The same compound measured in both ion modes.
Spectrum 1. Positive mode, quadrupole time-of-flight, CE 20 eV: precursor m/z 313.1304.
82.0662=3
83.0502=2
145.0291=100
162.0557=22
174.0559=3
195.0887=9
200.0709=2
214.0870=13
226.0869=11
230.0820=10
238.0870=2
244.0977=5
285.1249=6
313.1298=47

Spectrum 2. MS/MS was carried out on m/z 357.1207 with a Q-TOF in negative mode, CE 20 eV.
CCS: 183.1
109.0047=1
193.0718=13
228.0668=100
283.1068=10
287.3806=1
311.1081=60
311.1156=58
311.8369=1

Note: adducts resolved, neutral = 312.1231 from 313.1304 as [M+H]+, 312.1225 from 357.1207 as [M+HCOO]-.
{"formula": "C16H16N4O3", "fragments": "from the [M+HCOO]- precursor, 311.1156 C16H15N4O3-; 228.0668 C13H10NO3-; 193.0718 C8H9N4O2-", "smiles": "O=C(c1cc2ccccc2o1)N1CCC(O)(Cn2ccnn2)C1"}
